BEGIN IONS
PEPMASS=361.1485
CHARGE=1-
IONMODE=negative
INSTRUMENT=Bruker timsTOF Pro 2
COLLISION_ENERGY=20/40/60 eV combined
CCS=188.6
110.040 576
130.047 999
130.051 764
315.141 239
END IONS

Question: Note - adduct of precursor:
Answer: [M+HCOO]-
Question: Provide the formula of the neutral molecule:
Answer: C14H19F3N4O
Question: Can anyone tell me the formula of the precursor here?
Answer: C15H20F3N4O3-
Question: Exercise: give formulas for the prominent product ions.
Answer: 315.141 C14H18F3N4O-; 130.047 C6H6F2N-; 110.040 C6H5FN-
Question: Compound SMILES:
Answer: C1C=C(C(F)(F)F)CCN1C(=O)Nc1cnn(C(C)(C)C)c1
Question: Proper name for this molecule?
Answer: N-(1-tert-butyl-1H-pyrazol-4-yl)-4-(trifluoromethyl)-1,2,3,6-tetrahydropyridine-1-carboxamide
